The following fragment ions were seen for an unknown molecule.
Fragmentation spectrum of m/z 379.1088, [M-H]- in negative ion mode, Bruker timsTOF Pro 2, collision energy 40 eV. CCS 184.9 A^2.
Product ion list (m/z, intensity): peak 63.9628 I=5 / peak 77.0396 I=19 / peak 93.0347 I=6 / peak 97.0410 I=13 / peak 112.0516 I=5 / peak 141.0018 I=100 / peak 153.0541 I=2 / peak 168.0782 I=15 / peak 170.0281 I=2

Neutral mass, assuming [M-H]-: 379.1088 + 1.0073 = 380.1161 Da.
Candidates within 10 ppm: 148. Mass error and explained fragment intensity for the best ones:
C14H14F2N8O3 +1.0 ppm, 97%
C13H21FN4O6S -1.3 ppm, 100%
C16H20N4O5S +1.7 ppm, 100%
C14H22F2N4O2S2 +2.2 ppm, 100%
Fragment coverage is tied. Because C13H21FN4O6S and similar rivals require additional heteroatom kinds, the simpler C16H20N4O5S is chosen (+1.7 ppm; RDBE 9).
Annotated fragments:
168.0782 C7H10N3O2-, loss of C9H9NO3S
141.0018 C6H5O2S-, loss of C10H14N4O3
97.0410 C4H5N2O-, loss of C12H14N2O4S
77.0396 C6H5-, loss of C10H14N4O5S
63.9628 O2S-, loss of C16H19N4O3
Fragment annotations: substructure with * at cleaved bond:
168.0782 *N(C)CC(=O)Nc1cc(C)on1
141.0018 *S(=O)(=O)c1ccccc1
97.0410 *Nc1cc(C)on1
77.0396 *c1ccccc1
Final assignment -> N-(5-methyl-1,2-oxazol-3-yl)-2-[N-methyl-2-(N-methylbenzenesulfonamido)acetamido]acetamide, C16H20N4O5S, Cc1cc(NC(=O)CN(C)C(=O)CN(C)S(=O)(=O)c2ccccc2)no1
